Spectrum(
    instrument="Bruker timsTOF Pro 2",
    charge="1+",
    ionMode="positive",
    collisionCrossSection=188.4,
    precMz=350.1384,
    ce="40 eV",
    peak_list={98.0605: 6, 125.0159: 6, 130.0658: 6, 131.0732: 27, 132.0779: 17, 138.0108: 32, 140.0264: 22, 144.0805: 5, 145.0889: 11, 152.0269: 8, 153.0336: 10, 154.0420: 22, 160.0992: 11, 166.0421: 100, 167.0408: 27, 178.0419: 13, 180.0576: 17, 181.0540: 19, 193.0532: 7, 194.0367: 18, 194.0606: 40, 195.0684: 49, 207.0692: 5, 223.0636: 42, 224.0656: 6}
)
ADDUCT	[M+H]+
PRECURSOR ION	C16H21ClN5O2+
FORMULA	C16H20ClN5O2
SMILES	COCc1cn(CC(=O)N2CCN(c3cccc(Cl)c3)CC2)nn1
